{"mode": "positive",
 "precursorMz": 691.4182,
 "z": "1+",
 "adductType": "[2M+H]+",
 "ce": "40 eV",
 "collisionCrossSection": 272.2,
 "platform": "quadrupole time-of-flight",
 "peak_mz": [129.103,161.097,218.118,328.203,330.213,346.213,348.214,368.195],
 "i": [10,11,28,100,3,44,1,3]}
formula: C19H27N3O3
precursor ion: C38H55N6O6+
fragments: 346.213 C19H28N3O3+; 328.203 C19H26N3O2+; 218.118 C13H16NO2+
smiles: CC(C)(C)c1ccc(C(=O)NCC(=O)NC2CCNC(=O)CC2)cc1
